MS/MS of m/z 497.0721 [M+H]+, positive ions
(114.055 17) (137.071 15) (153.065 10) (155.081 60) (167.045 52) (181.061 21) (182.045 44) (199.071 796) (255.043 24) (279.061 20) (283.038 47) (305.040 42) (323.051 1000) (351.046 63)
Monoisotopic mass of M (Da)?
496.0646
Formulas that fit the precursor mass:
C15H18F2N6O7S2 (+0.4 ppm), C17H22ClFN4O6S2 (-1.0 ppm), C13H20F3N4O9PS (+1.5 ppm), C14H14F2N6O12 (+2.1 ppm), C20H21ClF3O7P (-3.5 ppm); 293 CHNOPSFCl formulas within 5 ppm
What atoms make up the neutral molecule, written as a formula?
C15H18F2N6O7S2
Name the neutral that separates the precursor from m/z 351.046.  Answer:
C3H6N4OS
Compound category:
Organic acids and derivatives > Carboxylic acids and derivatives > Amino acids, peptides, and analogues
State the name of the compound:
Flomoxef
SMILES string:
OC(=O)C1=C(CSc2nnnn2CCO)COC2N1C(=O)C2(NC(=O)CSC(F)F)OC
Instrument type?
Orbitrap ID-X
Energy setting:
NCE 15
